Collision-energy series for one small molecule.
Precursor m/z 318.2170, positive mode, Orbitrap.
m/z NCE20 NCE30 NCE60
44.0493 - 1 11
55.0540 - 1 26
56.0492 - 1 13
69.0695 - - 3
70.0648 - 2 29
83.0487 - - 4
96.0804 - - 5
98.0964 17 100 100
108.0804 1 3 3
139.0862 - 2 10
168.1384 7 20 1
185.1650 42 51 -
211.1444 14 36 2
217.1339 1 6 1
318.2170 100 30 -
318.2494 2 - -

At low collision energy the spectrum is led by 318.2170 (C18H28N3O2+); at high energy, 98.0964 (C6H12N+) takes over.
1. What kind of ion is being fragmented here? [M+H]+
2. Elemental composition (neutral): C18H27N3O2
3. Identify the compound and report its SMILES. c1(NC(=O)NC2CCN(CC3CCOC3)CC2)cccc(C)c1
